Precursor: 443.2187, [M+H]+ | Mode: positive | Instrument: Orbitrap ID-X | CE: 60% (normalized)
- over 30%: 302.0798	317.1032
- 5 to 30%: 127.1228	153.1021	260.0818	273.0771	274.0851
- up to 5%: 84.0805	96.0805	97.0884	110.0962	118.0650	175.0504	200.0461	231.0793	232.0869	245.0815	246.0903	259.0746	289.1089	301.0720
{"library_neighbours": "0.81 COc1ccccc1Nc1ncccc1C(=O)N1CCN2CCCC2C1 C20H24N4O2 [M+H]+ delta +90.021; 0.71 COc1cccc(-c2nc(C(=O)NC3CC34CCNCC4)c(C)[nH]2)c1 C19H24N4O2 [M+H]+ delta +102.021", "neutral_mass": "442.2117", "candidate_formulas": "C25H26N6O2 (-0.7 ppm), C16H28FN10O2P (-0.9 ppm), C23H31N4O3P (-4.4 ppm); 73 CHNOPSFCl formulas within 5 ppm", "formula": "C25H26N6O2", "smiles": "C#Cc1cccc(Nc2ncnc3cc(OC)c(NC(=O)N4CC5CCN(C)C5C4)cc23)c1", "name": "Theliatinib"}
